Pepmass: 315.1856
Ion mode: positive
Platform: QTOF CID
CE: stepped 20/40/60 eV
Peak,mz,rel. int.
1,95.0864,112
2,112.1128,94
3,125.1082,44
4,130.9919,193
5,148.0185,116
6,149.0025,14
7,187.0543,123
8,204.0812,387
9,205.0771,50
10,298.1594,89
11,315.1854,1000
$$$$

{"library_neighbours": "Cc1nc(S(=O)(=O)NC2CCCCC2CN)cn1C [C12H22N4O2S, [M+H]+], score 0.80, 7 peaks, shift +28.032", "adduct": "[M+H]+", "formula": "C14H26N4O2S", "precursor_ion": "C14H27N4O2S+", "fragments": "204.0812 C7H14N3O2S+; 187.0543 C7H11N2O2S+; 130.9919 C3H3N2O2S+; 112.1128 C7H14N+; 95.0864 C7H11+", "smiles": "CCC(C)n1cnc(S(=O)(=O)NC2CCCCC2CN)c1"}
